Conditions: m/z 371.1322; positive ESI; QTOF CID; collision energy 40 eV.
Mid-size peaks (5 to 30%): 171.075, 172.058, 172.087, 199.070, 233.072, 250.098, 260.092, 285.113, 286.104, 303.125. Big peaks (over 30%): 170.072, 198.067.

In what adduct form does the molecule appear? [M+H]+. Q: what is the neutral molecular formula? C19H16F2N4O2. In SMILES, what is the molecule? c1ccc(Nc2ncccn2)cc1C(=O)Nc1ccc(C)c(OC(F)F)c1. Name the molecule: N-[3-(difluoromethoxy)-4-methylphenyl]-3-[(pyrimidin-2-yl)amino]benzamide.
